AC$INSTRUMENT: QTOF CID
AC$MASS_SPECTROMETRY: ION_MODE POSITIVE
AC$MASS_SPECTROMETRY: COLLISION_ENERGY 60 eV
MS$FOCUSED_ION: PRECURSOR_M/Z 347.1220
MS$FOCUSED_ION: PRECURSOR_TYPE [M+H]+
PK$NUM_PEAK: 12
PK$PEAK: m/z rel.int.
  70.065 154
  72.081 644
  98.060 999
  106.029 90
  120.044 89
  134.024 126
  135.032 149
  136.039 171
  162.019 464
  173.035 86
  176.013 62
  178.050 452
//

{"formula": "C15H17F3N2O4", "rdbe": "7", "name": "methyl 4-[(pyrrolidine-1-carbonyl)amino]-3-(2,2,2-trifluoroethoxy)benzoate", "smiles": "COC(=O)c1ccc(NC(=O)N2CCCC2)c(OCC(F)(F)F)c1"}
